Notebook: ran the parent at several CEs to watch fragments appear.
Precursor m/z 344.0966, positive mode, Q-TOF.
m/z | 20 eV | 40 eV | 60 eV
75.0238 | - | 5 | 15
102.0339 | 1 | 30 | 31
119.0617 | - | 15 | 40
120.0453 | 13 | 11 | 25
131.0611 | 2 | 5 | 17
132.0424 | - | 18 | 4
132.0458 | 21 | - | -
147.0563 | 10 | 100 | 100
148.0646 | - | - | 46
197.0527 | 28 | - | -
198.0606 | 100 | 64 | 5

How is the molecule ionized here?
[M+H]+
Fragment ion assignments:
102.0339 C7H4N+
Elemental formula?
C16H11F2N5O2
Structure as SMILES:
N#Cc1ccc(OCc2nnnn2-c2ccc(OC(F)F)cc2)cc1
Name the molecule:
4-({1-[4-(difluoromethoxy)phenyl]-1H-1,2,3,4-tetrazol-5-yl}methoxy)benzonitrile
